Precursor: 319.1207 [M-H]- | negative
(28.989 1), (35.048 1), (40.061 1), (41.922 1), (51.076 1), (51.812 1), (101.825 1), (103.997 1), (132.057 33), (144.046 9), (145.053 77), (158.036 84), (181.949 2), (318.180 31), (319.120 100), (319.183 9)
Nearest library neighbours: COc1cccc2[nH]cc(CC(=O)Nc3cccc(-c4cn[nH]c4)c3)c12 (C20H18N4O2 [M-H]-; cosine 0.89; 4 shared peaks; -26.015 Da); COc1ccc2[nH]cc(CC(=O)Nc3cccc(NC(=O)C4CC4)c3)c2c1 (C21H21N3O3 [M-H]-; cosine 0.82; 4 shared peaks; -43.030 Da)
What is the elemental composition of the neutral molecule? C18H16N4O2
Formula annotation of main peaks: 158.036 C8H4N3O-; 144.046 C9H6NO-; 132.057 C7H6N3-
2D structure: COc1cccc2[nH]cc(CC(=O)Nc3cccc4cn[nH]c34)c12
What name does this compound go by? N-(1H-indazol-7-yl)-2-(4-methoxy-1H-indol-3-yl)acetamide
Instrument: Bruker timsTOF Pro 2
Energy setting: stepped 20/40/60 eV
CCS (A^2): 183.6
